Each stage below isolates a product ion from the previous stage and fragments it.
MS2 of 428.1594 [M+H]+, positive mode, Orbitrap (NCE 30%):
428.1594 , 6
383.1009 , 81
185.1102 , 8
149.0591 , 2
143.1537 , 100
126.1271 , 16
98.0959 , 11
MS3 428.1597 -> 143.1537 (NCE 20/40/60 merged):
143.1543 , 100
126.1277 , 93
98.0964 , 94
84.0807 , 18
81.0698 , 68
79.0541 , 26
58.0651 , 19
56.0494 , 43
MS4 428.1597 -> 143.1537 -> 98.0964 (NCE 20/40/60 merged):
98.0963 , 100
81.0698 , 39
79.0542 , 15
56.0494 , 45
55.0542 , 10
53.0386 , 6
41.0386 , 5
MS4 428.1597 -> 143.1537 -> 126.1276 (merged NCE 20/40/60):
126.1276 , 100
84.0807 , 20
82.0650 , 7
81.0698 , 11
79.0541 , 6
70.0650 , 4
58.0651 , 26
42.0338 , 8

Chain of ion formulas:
C18H24F6N3S+ -(C10H5F6NS)-> C8H19N2+ -(C2H7N)-> C6H12N+
C18H24F6N3S+ -(C10H5F6NS)-> C8H19N2+ -(H3N)-> C8H16N+
Provide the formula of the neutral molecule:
C18H23F6N3S
Which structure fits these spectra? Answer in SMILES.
CN(C)C1CCCCC1NC(=S)NCc1cc(C(F)(F)F)cc(C(F)(F)F)c1
Name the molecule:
1-(3,5-Bis(trifluoromethyl)benzyl)-3-((1S,2S)-2-(dimethylamino)cyclohexyl)thiourea
